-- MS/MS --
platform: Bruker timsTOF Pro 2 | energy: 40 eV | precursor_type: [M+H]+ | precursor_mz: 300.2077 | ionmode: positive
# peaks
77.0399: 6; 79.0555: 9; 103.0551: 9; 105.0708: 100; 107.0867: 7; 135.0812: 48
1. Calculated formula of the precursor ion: C18H26N3O+
2. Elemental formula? C18H25N3O
3. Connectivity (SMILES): COc1ccc(C)cc1CN1CCC(c2ccnn2C)CC1
